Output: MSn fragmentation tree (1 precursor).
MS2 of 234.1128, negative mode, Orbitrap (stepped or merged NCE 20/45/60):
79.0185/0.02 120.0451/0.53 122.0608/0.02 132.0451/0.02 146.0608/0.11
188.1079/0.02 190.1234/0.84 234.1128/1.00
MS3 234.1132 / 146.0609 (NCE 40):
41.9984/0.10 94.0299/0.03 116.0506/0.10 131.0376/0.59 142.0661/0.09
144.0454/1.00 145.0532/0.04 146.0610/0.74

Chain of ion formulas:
C13H16NO3-, minus C4H8O2 gives C9H8NO-
Identify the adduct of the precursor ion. [M-H]-
Formula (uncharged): C13H17NO3
What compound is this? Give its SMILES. CC(C)C1CCc2[nH]c(=O)c(C(=O)O)cc2C1
